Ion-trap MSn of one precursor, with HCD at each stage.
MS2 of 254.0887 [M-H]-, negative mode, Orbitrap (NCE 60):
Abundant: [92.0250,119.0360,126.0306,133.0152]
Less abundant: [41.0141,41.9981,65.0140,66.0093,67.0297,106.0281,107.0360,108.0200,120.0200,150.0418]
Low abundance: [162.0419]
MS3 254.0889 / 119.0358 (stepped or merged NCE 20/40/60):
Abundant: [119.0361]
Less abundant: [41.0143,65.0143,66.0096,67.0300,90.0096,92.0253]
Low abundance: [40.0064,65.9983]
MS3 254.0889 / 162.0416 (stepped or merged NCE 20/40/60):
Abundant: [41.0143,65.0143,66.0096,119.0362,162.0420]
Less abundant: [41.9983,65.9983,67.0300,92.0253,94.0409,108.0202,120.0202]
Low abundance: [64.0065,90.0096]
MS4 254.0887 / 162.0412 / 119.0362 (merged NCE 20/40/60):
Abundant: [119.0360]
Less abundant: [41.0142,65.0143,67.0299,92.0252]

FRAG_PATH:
C9H12N5O4-, minus C4H9NO4 gives C5H3N4-
C9H12N5O4-, minus C3H8O3 gives C6H4N5O-, minus CHNO gives C5H3N4-
Question: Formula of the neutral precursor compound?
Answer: C9H13N5O4
Question: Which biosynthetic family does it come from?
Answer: Alkaloids / Pseudoalkaloids
Question: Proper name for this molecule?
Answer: Ganciclovir
Question: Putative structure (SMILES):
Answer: C(CO)(CO)OCn1cnc2c(=O)nc(N)[nH]c21
